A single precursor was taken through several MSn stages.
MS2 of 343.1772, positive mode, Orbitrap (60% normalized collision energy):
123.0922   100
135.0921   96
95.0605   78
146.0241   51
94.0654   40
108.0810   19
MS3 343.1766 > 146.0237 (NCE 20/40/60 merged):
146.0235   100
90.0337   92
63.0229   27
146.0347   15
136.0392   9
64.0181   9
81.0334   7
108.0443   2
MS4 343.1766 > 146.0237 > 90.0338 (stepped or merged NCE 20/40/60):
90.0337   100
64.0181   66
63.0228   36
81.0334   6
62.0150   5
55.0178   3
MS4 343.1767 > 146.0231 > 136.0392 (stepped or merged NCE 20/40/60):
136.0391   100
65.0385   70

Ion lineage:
C18H23N4O3+ -(C10H19N3O)-> C8H4NO2+ -(C2O2)-> C6H4N+
Which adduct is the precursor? [M+H]+
What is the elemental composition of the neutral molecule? C18H22N4O3
Molecular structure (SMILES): c1cc(C(=O)OCC)ccc1NC(=O)N1CCC(c2cnn(C)c2)C1
